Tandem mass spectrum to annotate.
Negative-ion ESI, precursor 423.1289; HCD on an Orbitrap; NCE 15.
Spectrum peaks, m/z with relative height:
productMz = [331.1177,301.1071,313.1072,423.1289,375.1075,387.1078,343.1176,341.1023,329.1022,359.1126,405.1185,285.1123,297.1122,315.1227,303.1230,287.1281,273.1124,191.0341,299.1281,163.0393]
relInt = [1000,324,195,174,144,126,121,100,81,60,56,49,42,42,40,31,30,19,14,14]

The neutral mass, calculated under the [M-H]- assumption, is 423.1289 + 1.0073 = 424.1362 Da.
Entry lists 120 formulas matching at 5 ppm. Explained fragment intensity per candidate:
C12H28N2O12S -0.3 ppm, 91%
C14H31ClFN2O5PS -0.5 ppm, 92%
C20H24O10 -1.8 ppm, 91%
Parsimony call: C20H24O10 (-1.8 ppm, RDBE 9) beats C14H31ClFN2O5PS, which covers the fragments equally but needs more heteroatom kinds.
Explained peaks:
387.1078 C20H19O8-, loss of two waters (H4O2)
375.1075 C19H19O8-, loss of CH4O2
359.1126 C19H19O7-, loss of CH4O3
343.1176 C19H19O6-, loss of CH4O4
341.1023 C19H17O6-, loss of CH6O4
331.1177 C18H19O6-, loss of C2H4O4
329.1022 C18H17O6-, loss of C2H6O4
313.1072 C18H17O5-, loss of C2H6O5
301.1071 C17H17O5-, loss of C3H6O5
Confirmed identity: Pasakbumin b, C20H24O10, CC1=CC(=O)C(O)C2(C)C1CC1OC(=O)C(O)C3(O)C4(CO4)C(O)C4(O)OCC13C42
Which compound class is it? Prenol lipids
Taxonomic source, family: Simaroubaceae
